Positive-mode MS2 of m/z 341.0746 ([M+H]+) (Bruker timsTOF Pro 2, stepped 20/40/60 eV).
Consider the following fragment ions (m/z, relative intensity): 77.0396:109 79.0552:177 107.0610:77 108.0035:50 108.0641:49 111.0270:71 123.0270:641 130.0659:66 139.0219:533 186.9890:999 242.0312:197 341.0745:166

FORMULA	C13H16N4O3S2
SMILES	CSc1ccc(S(=O)(=O)N2CC(n3cc(CO)nn3)C2)cc1
NAME	(1-{1-[4-(methylsulfanyl)benzenesulfonyl]azetidin-3-yl}-1H-1,2,3-triazol-4-yl)methanol
